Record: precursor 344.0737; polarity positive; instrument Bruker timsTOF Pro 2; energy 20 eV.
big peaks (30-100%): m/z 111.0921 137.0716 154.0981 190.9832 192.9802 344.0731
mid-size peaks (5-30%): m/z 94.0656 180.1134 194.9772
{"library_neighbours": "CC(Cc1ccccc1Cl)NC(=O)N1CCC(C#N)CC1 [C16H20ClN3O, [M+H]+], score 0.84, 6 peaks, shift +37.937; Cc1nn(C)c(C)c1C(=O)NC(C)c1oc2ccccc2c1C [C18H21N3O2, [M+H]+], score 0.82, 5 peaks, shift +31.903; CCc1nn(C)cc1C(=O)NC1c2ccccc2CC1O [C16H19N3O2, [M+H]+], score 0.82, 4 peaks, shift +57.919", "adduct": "[M+H]+", "candidate_formulas": "C15H16Cl2FN3O (+2.9 ppm), C8H12F3N7O3S (-3.0 ppm), C12H16ClF2NO6 (+8.8 ppm), C14H13F3N3O2P (-9.7 ppm); 95 CHNOPSFCl formulas within 10 ppm", "formula": "C15H16Cl2FN3O", "fragments": "154.0981 C7H12N3O+; 137.0716 C7H9N2O+; 111.0921 C6H11N2+", "name": "4-cyano-N-[1-(2,4-dichloro-5-fluorophenyl)ethyl]piperidine-1-carboxamide", "smiles": "CC(NC(=O)N1CCC(C#N)CC1)c1cc(F)c(Cl)cc1Cl"}
